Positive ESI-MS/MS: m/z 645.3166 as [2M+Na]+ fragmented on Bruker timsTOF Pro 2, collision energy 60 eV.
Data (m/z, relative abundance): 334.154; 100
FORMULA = C18H21N3O2
